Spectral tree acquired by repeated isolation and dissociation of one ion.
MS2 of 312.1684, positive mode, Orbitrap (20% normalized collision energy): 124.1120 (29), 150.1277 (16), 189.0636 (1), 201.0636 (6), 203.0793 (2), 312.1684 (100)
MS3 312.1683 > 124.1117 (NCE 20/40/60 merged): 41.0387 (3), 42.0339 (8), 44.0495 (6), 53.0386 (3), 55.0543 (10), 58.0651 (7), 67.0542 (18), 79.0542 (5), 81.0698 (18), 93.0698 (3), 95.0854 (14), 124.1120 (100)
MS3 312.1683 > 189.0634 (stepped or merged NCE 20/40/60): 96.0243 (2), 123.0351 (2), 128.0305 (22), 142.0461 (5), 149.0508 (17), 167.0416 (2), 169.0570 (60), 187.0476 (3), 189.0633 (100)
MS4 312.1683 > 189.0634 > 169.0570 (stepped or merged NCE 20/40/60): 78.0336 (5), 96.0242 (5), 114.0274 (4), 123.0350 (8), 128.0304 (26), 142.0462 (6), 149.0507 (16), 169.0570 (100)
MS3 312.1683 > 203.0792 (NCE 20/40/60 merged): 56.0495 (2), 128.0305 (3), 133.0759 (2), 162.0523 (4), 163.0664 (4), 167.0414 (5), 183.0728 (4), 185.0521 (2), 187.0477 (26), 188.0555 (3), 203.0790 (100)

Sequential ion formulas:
C16H21F3N3+ -(C8H7F3N2)-> C8H14N+
C16H21F3N3+ -(C8H13N)-> C8H8F3N2+ -(FH)-> C8H7F2N2+
C16H21F3N3+ -(C7H11N)-> C9H10F3N2+
Fragmented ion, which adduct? [M+H]+. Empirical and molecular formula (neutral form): C16H20F3N3. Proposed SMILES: FC(F)(F)c1cccnc1N1CC(N2CC3CCCC3C2)C1.
